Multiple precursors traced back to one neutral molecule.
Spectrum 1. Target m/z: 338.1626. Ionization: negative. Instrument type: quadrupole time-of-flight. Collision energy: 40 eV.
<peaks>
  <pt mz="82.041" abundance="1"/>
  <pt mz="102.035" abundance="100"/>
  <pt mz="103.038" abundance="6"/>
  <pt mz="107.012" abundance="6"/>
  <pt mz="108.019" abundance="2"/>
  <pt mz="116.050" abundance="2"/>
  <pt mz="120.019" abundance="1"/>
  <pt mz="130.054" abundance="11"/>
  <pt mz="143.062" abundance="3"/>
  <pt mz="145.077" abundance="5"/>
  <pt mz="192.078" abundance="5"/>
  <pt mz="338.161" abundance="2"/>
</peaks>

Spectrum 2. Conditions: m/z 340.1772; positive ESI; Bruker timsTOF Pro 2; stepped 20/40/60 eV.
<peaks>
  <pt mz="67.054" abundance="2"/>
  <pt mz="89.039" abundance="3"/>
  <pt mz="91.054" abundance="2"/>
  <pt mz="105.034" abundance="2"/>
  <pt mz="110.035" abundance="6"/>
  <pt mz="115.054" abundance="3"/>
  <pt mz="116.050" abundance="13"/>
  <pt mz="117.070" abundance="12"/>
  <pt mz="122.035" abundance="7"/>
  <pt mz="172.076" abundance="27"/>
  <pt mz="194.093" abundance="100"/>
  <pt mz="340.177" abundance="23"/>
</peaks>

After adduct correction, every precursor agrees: 339.1699 from 338.1626 as [M-H]-, 339.1699 from 340.1772 as [M+H]+.
1. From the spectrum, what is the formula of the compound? C18H21N5O2
2. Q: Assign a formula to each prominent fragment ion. from the [M+H]+ precursor, 194.093 C9H12N3O2+, 122.035 C5H4N3O+, 116.050 C8H6N+, 110.035 C4H4N3O+
3. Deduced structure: CN(Cc1ccc(C#N)cc1)C(=O)Nc1ccnn1CC1CCOC1
